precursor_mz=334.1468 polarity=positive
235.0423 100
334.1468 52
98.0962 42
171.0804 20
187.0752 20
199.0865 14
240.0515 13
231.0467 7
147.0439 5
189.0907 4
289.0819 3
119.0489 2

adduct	[M+H]+
candidate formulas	C18H23NO3S (-1.0 ppm), C12H22F3NO6 (-1.2 ppm), C11H23N7OS2 (-3.1 ppm); 23 CHNOPSFCl formulas within 5 ppm
formula	C18H23NO3S
fragments	235.0423 C12H11O3S+; 231.0467 C13H11O2S+; 171.0804 C12H11O+; 98.0962 C6H12N+
smiles	CCOc1ccc2cc(S(=O)(=O)N3CCCCCC3)ccc2c1
name	1-(6-ethoxynaphthalen-2-yl)sulfonylazepane
instrument	Orbitrap ID-X
collision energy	NCE 20%
